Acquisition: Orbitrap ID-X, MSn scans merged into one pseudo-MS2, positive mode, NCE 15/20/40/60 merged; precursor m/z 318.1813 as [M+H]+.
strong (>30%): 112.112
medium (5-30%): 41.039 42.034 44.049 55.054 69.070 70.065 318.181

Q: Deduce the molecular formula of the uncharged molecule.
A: C17H23N3O3
Q: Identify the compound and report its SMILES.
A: COc1ccc(-c2noc(CN3CCC(C)CC3)n2)cc1OC
